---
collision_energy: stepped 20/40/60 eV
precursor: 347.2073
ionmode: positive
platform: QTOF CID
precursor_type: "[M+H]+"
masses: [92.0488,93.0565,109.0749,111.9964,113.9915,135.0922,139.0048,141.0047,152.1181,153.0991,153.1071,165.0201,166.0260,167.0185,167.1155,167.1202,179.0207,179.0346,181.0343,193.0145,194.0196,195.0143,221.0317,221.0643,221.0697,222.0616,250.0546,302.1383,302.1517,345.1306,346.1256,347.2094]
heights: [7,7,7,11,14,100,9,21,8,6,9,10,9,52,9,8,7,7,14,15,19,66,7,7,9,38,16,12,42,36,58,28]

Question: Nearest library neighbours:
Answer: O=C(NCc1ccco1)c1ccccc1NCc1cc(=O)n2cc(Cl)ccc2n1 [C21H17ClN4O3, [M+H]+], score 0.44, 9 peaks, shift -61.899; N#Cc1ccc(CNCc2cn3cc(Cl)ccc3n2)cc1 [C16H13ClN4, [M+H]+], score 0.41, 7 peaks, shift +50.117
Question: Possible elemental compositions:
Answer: C18H26N4O3 (-1.3 ppm), C9H28FN8O3P (-1.7 ppm), C16H31N2O4P (-6.1 ppm), C18H26F4N2 (-9.2 ppm), C21H30O2S (+9.7 ppm); 29 CHNOPSFCl formulas within 10 ppm
Question: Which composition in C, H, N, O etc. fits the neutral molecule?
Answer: C18H26N4O3
Question: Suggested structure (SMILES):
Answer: CN(C)CCN1CCC(CNC(=O)c2cc(-c3ccco3)on2)CC1
